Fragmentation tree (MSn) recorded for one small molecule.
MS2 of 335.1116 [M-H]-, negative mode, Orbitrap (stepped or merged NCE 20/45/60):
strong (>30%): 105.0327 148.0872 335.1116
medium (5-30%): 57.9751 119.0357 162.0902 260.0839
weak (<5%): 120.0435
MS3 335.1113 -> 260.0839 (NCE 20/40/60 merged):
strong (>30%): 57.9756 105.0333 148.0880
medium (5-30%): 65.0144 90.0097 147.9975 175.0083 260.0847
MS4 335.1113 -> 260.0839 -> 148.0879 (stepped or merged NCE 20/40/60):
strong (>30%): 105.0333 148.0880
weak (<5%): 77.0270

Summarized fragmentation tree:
C14H19N6S2- -(C3H7S)-> C11H12N6S-
FORMULA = C14H20N6S2
SMILES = CC(C)Cc1cc(-c2nn3c(CSC(C)C)nnc3s2)n[nH]1
